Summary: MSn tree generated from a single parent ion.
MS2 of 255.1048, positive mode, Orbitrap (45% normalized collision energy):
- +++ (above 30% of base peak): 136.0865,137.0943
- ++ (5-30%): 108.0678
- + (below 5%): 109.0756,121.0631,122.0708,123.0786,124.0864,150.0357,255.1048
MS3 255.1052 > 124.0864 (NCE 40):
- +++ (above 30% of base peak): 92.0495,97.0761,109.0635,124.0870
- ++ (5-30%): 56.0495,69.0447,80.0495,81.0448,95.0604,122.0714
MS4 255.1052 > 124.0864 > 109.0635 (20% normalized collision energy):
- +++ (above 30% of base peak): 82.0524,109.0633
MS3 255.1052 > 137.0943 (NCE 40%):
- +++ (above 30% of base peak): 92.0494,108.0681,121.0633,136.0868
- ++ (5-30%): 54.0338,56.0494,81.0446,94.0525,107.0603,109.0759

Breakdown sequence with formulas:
C11H13F2N4O+ -(C5H3F2NO)-> C6H10N3+ -(CH3)-> C5H7N3+
C11H13F2N4O+ -(C4H2F2NO)-> C7H11N3+
Identify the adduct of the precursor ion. [M+H]+. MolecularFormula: C11H12F2N4O. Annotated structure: CCc1cc(NCc2cc(C(F)F)on2)ncn1.
